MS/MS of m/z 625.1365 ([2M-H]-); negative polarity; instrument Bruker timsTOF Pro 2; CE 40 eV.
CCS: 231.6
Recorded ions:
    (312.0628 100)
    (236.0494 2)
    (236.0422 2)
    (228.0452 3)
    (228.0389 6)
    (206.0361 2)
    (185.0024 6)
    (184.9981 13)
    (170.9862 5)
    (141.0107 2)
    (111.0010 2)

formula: C14H16ClNO5
groups: carboxylic acid; amide; methoxy; benzene ring; morpholine; aryl chloride
smiles: c1c(Cl)ccc(OC)c1C(=O)N1CCOC(CC(=O)O)C1
name: 2-[4-(5-chloro-2-methoxybenzoyl)morpholin-2-yl]acetic acid
